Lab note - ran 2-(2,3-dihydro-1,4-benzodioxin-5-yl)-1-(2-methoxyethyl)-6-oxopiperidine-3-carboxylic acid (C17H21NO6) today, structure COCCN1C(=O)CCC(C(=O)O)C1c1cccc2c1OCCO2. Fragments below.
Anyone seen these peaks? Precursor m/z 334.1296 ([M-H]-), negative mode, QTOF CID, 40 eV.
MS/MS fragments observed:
264.1244 100.0 "C14H18NO4-"
163.0769 72.5 "C10H11O2-"
189.0559 55.5 "C11H9O3-"
161.0610 46.4 "C10H9O2-"
142.0874 38.8 "C7H12NO2-"
135.0454 28.9 "C8H7O2-"
215.0718 27.1 "C13H11O3-"
122.0376 22.5 "C7H6O2-"
